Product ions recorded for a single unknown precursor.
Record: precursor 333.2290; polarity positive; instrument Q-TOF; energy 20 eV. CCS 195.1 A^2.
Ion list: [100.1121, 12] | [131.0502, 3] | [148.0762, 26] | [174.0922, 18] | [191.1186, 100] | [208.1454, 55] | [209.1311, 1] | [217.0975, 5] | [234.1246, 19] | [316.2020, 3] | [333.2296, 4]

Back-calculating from [M+H]+, 333.2290 - 1.0073 yields a neutral mass of 332.2217 Da.
There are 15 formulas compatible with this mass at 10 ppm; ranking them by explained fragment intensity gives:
C18H28N4O2 +1.5 ppm, 100%
C13H29ClN8 +4.1 ppm, 100%
C14H24N10 +9.6 ppm, 91%
No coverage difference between C18H28N4O2 and C13H29ClN8 was observed; formula = C18H28N4O2 (+1.5 ppm, RDBE 7).
Breaking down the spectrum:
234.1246 C12H16N3O2+, loss of C6H13N
217.0975 C12H13N2O2+, loss of C6H16N2
208.1454 C11H18N3O+, loss of C7H11NO
191.1186 C11H15N2O+, loss of C7H14N2O
174.0922 C11H12NO+, loss of C7H17N3O
148.0762 C9H10NO+, loss of C9H19N3O
100.1121 C6H14N+, loss of C12H15N3O2
Here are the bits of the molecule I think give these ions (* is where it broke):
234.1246 *C(=O)NCCNC(=O)c1ccc(C(C)N)cc1
217.0975 *C(=O)NCCNC(=O)c1ccc(C(*)C)cc1
208.1454 *NCCNC(=O)c1ccc(C(C)N)cc1
191.1186 *CCNC(=O)c1ccc(C(C)N)cc1
We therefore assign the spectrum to c1cc(C(C)N)ccc1C(=O)NCCNC(=O)NC1CCCCC1, a compound of formula C18H28N4O2.
